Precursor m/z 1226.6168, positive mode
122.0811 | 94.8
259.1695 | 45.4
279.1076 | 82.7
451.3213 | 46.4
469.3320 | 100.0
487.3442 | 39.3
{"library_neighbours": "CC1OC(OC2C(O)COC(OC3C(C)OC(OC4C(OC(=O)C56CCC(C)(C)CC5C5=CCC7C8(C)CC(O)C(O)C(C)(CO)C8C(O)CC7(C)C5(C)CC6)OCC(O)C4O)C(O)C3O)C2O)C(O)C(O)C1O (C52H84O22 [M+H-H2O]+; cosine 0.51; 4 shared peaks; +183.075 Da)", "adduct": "[M+NH4]+", "neutral_mass": "1208.5826", "formula": "C57H92O27", "fragments": "279.1076 C11H19O8+", "class": "Lipids and lipid-like molecules > Prenol lipids > Terpene glycosides", "np_class": "Terpenoids / Triterpenoids", "smiles": "OC1CC2(C)C(C(O)CC3(C)C2CC=C2C4CC(C)(C)CCC4(C(=O)OC4OCC(O)C(O)C4OC4OC(C)C(OC5OCC(O)C(OC6OCC(O)(CO)C6O)C5O)C(O)C4O)CCC23C)C(C)(CO)C1OC1OC(CO)C(O)C(O)C1O", "name": "Butyroside A", "reported_from": "Diploknema butyracea, Argania spinosa", "instrument": "Orbitrap ID-X", "collision_energy": "NCE 15"}
